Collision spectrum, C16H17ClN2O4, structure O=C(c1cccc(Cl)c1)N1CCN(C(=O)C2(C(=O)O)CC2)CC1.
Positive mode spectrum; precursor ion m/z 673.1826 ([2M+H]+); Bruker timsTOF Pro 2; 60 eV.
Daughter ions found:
95.013 (6, C5H3O2+), 113.023 (15, C5H5O3+), 137.109 (7, C8H13N2+), 138.995 (100, C7H4ClO+), 152.070 (4, C8H10NO2+), 153.101 (8, C8H13N2O+), 163.087 (16, C9H11N2O+), 181.099 (20), 225.078 (19, C11H14ClN2O+), 337.095 (11, C16H18ClN2O4+)
